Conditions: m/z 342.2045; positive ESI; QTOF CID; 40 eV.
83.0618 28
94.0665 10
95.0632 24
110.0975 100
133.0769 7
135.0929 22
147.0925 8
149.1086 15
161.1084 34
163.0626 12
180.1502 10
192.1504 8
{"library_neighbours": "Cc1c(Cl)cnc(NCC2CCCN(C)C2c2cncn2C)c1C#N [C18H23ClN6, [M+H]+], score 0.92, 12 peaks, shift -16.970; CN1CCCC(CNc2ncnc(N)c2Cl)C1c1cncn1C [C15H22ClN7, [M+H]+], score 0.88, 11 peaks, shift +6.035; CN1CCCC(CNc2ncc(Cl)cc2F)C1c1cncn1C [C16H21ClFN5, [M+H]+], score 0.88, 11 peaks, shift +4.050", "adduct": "[M+H]+", "formula": "C17H23N7O", "fragments": "161.1084 C10H13N2+; 149.1086 C9H13N2+; 135.0929 C8H11N2+; 110.0975 C7H12N+; 83.0618 C4H7N2+", "smiles": "Cc1noc2ncnc(NCC3CCCN(C)C3c3cncn3C)c12"}
